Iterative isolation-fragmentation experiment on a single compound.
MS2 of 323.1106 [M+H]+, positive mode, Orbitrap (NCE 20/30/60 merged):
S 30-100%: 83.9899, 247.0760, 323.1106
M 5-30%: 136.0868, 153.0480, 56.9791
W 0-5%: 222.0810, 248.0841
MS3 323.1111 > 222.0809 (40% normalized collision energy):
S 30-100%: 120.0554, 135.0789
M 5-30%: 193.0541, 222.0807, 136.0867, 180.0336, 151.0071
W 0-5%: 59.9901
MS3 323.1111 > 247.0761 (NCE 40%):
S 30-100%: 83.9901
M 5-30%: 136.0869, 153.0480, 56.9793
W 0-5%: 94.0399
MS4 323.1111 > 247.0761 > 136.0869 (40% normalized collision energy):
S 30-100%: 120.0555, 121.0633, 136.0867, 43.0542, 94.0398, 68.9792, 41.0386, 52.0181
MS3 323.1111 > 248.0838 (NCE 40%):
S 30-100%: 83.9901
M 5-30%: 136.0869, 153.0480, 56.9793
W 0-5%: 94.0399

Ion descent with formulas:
C13H19N6S2+ -(C3H8S)-> C10H11N6S+
C13H19N6S2+ -(C3H7S)-> C10H12N6S+
Formula	C13H18N6S2
Smiles	CC(C)c1cc(-c2nn3c(CSCCC)nnc3s2)n[nH]1
